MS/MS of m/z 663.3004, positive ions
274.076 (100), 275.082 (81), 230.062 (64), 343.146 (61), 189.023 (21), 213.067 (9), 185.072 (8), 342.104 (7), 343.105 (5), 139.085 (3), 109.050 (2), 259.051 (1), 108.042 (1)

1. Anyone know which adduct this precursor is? [2M+Na]+
2. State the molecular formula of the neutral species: C17H24N2O2S
3. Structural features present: amide, thioether, benzene ring, prenyl
4. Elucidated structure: CC(C)=CCSc1ccccc1C(=O)NCC(C)(C)C(N)=O
5. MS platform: Bruker timsTOF Pro 2
6. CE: 60 eV
7. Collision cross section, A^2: 256.6
